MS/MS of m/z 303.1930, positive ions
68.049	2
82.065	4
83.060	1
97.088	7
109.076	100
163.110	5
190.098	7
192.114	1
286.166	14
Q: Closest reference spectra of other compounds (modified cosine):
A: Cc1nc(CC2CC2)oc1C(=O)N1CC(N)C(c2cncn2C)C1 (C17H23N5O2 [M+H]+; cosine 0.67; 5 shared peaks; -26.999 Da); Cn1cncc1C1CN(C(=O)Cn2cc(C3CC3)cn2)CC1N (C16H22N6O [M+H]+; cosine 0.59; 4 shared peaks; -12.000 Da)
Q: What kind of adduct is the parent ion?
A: [M+H]+
Q: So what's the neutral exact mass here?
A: 302.1855
Q: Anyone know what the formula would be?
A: C15H22N6O
Q: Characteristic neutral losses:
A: H3N (ammonia) to 286.166
Q: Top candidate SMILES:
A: Cn1cc(CCN2CCCC(c3cc(C(N)=O)[nH]n3)C2)cn1
Q: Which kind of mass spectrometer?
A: Bruker timsTOF Pro 2
Q: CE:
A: 40 eV
Q: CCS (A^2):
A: 176.6
